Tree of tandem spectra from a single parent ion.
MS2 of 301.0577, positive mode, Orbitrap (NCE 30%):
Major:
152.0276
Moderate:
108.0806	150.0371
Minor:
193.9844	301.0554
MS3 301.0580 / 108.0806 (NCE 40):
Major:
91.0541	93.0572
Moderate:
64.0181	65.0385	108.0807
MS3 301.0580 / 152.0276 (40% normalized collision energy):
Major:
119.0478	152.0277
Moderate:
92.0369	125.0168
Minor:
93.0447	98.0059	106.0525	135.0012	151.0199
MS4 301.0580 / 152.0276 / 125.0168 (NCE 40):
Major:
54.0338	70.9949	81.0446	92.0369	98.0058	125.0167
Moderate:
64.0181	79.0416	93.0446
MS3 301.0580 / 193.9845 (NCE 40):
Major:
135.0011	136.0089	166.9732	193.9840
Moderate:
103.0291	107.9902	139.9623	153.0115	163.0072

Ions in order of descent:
C14H13N4S2+, minus C7H3N3S2 gives C7H10N+
C14H13N4S2+, minus C8H7NS gives C6H6N3S+, minus CHN gives C5H5N2S+
C14H13N4S2+, minus C7H9N gives C7H4N3S2+
{"adduct": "[M+H]+", "formula": "C14H12N4S2", "smiles": "Cc1ccc(NC(=S)Nc2ccc3nsnc3c2)cc1", "name": "1-(2,1,3-benzothiadiazol-5-yl)-3-(4-methylphenyl)thiourea"}
